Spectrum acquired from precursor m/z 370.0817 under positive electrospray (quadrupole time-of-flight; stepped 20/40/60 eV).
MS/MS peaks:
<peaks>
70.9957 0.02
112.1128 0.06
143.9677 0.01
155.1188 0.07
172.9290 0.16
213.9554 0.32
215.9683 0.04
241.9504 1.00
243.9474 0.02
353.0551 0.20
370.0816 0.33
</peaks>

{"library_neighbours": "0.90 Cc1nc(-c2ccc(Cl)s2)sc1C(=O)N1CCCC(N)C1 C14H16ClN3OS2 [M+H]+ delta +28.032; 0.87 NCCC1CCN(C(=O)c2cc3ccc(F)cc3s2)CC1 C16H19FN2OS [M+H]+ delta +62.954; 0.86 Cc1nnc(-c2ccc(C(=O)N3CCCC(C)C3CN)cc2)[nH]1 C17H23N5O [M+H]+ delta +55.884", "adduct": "[M+H]+", "formula": "C16H20ClN3OS2", "groups": "amide, primary amine, piperidine, thiophene, thiazole, aryl chloride", "smiles": "Cc1nc(-c2ccc(Cl)s2)sc1C(=O)N1CCCC(C(C)N)C1"}
